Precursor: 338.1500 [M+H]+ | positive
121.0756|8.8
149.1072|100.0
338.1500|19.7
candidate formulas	C19H19N3O3 (+0.2 ppm), C14H22F3N3OS (-2.5 ppm), C14H28ClN3S2 (+4.2 ppm); 25 CHNOPSFCl formulas within 5 ppm
formula	C19H19N3O3
precursor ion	C19H20N3O3+
groups	amide; benzene ring; pyrazole
smiles	Cn1nc(CNC(=O)c2cc(=O)c3ccccc3o2)c2c1CCCC2
instrument	Orbitrap ID-X
collision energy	NCE 20/30/60 merged
